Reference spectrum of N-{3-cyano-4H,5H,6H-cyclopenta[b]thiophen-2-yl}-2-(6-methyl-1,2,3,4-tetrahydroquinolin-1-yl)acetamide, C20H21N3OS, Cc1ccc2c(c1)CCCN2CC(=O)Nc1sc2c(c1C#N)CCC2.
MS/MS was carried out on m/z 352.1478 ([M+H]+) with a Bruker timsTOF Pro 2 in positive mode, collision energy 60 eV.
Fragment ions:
<pre>
77.0388,2%
91.0546,3%
105.0702,13%
117.0576,24%
118.0775,2%
119.0721,2%
130.0657,20%
131.0730,24%
132.0810,59%
144.0815,46%
145.0890,49%
146.0970,100%
147.1043,50%
158.0964,4%
160.1128,53%
</pre>
